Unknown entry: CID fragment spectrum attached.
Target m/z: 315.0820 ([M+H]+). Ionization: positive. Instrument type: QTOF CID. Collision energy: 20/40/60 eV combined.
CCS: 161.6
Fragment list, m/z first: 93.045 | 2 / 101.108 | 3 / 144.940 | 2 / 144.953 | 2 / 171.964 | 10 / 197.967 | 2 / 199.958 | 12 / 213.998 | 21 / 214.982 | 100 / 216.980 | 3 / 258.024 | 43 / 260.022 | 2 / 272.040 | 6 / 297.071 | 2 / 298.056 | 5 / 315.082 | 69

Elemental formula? C12H19BrN4O. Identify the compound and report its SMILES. CC(C)c1n[nH]c(C(=O)N2CCNCC2C)c1Br.
